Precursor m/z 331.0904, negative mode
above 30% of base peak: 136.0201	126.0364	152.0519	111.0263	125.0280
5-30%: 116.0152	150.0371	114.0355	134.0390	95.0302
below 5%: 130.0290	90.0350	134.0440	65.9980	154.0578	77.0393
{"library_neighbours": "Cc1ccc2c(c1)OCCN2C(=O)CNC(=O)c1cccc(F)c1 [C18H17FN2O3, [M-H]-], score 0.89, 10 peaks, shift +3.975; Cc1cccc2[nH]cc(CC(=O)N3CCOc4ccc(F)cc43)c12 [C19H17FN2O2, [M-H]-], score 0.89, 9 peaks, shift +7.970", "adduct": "[M-H]-", "neutral_mass": "332.0972", "candidate_formulas": "C17H14F2N2O3 (+1.3 ppm), C10H22FN2O5PS (+1.7 ppm), C11H16F4N2O5 (-5.6 ppm), C9H22Cl2N6OS (+7.2 ppm), C15H14ClFN6 (+7.3 ppm); 81 CHNOPSFCl formulas within 10 ppm", "formula": "C17H14F2N2O3", "precursor_ion": "C17H13F2N2O3-", "fragments": "152.0519 C8H7FNO-; 136.0201 C7H3FNO-; 126.0364 C6H5FNO-", "smiles": "O=C(NCC(=O)N1CCOc2cc(F)ccc21)c1cccc(F)c1", "instrument": "Bruker timsTOF Pro 2", "collision_energy": "60 eV", "ccs": "173.0"}
